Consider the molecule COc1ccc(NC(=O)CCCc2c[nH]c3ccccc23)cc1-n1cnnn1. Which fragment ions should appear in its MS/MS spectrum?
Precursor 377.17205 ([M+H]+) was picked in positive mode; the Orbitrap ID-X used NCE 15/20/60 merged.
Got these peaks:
Mz: [55.01780, 130.06504, 144.08057, 158.09627, 164.08163, 168.08073, 186.09115, 192.08774]
intensity: [6, 34, 20, 6, 9, 13, 100, 11]
ion: ["C3H3O+", "C9H8N+", "C10H10N+", "C11H12N+", null, "C12H10N+", "C12H12NO+", "C8H10N5O+"]
